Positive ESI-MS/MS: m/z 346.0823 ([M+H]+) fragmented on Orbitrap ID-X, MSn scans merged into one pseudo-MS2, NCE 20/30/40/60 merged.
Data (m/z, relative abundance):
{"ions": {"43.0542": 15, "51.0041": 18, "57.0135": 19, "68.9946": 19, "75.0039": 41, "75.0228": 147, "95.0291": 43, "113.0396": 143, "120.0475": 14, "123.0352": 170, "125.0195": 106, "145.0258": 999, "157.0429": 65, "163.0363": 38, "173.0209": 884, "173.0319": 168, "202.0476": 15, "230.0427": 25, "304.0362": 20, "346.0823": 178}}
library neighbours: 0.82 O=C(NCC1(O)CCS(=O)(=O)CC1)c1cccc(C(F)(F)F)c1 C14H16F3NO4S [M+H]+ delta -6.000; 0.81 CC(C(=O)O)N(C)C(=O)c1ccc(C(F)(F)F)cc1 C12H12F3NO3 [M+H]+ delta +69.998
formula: C14H14F3N3O2S
groups: amide; thioether; benzene ring; trifluoromethyl
smiles: CCCSc1nnc(CNC(=O)c2cccc(C(F)(F)F)c2)o1
